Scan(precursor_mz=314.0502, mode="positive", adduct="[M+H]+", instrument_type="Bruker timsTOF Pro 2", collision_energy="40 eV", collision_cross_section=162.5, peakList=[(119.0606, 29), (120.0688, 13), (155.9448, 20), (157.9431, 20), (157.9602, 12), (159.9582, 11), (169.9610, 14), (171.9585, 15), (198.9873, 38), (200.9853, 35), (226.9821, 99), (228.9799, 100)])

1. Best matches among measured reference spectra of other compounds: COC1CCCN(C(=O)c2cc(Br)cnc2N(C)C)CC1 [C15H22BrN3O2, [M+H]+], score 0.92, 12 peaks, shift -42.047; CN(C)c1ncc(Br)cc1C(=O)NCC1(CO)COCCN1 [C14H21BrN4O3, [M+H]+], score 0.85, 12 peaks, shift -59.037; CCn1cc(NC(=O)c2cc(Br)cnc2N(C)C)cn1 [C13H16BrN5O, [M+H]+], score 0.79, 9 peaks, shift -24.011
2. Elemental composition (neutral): C12H16BrN3O2
3. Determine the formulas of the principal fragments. 226.9821 C8H8BrN2O+; 198.9873 C7H8BrN2+; 119.0606 C7H7N2+
4. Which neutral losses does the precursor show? C4H9NO (morpholine) to 226.9821
5. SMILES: CN(C)c1ncc(Br)cc1C(=O)N1CCOCC1
